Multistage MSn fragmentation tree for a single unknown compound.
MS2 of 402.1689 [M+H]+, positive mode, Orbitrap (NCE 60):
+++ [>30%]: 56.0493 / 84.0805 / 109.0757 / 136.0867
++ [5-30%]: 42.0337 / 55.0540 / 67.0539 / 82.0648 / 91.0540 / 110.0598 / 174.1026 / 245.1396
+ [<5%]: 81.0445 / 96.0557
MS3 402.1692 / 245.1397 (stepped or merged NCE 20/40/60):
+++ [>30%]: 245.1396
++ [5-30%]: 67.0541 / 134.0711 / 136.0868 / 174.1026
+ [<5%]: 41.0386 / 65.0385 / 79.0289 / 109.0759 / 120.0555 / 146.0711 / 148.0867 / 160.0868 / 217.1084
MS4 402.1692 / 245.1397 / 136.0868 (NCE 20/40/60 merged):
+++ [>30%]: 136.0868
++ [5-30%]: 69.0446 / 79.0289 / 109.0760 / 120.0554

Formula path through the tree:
C20H25ClN5O2+, minus C7H8ClNO gives C13H17N4O+, minus C6H7NO gives C7H10N3+
1. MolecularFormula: C20H24ClN5O2
2. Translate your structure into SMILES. COc1ccc(Cl)cc1NC(=O)N1CCC(N(c2ccncn2)C2CC2)CC1
